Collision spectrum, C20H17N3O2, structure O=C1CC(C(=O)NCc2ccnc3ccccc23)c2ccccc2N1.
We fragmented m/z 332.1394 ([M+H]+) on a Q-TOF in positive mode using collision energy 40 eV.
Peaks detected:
146.0608=100
142.0659=53
128.0502=33
159.0919=23
130.0659=22
158.0846=19
332.1390=9
115.0549=6
Ion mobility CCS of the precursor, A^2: 175.2
